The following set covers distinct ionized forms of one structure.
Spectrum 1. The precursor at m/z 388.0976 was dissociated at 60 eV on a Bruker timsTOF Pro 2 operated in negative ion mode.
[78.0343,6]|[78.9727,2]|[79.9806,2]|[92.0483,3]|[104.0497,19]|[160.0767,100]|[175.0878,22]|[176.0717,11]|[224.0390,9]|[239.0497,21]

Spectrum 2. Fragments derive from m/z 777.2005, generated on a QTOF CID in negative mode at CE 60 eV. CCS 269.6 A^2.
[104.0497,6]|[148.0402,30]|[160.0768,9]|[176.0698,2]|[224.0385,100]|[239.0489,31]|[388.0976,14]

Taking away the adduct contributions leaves 389.1049 from 388.0976 as [M-H]-, 389.1039 from 777.2005 as [2M-H]-.
FORMULA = C18H19N3O5S
FRAGMENTS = from the [2M-H]- precursor, 239.0489 C10H11N2O3S-, 224.0385 C10H10NO3S-, 160.0768 C10H10NO-, 148.0402 C8H6NO2-, 104.0497 C7H6N-
SMILES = O=S(=O)(NC(Cc1ccncc1)C(=O)O)c1ccc(N2CCCC2=O)cc1
NAME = 2-[4-(2-oxopyrrolidin-1-yl)benzenesulfonamido]-3-(pyridin-4-yl)propanoic acid
